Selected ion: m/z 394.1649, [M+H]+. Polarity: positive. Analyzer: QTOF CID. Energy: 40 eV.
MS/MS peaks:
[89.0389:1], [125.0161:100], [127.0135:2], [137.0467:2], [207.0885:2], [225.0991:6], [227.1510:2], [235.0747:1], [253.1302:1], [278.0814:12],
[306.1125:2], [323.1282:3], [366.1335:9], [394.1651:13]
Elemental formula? C18H24ClN5O3
Moieties: amide, aniline nitrogen, benzene ring, aryl chloride
Q: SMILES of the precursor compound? c1cc(Cl)ccc1CNC(=O)c1nnc(N(C)CC2COCCO2)n1CC
